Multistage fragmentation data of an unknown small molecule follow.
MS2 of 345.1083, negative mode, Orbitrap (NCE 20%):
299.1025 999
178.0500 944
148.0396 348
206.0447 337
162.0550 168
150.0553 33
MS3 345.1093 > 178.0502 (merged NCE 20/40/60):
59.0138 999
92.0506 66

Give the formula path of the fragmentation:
C17H17N2O6- -(C8H9NO3)-> C9H8NO3-
{"adduct": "[M+HCOO]-", "formula": "C16H16N2O4", "smiles": "c1ccccc1NC(=O)C(O)C(O)C(=O)Nc1ccccc1"}
